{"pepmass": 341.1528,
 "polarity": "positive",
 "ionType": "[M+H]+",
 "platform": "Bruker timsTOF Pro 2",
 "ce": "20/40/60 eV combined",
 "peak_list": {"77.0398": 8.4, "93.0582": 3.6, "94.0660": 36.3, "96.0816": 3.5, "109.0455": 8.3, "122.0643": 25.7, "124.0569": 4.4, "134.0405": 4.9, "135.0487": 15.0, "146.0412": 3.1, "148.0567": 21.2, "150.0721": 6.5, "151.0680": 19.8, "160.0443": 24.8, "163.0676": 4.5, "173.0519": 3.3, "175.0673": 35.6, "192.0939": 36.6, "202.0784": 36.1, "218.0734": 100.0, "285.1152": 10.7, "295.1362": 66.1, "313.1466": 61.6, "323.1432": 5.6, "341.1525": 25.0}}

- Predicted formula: C17H17FN6O
- Report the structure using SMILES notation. Cc1cc(F)ccc1-n1ccc(NC(=O)C2CCc3[nH]nnc3C2)n1
- What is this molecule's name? N-[1-(4-fluoro-2-methylphenyl)-1H-pyrazol-3-yl]-4,5,6,7-tetrahydro-1H-1,2,3-benzotriazole-5-carboxamide
